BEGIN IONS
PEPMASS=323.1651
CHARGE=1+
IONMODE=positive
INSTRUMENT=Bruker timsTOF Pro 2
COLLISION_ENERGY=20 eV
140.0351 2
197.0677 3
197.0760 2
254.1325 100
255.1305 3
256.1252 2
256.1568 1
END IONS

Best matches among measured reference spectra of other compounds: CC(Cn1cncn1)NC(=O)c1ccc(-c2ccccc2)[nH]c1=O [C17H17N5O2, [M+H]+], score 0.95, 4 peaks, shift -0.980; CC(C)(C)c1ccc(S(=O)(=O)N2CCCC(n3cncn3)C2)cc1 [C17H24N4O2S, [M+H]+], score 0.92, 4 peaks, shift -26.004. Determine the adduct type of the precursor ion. [M+H]+. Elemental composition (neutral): C14H22N6OS. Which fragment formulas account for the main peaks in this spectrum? 254.1325 C12H20N3OS+. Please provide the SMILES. CCCc1nc(NC(=O)N(C)CCn2cnnc2)sc1CC.
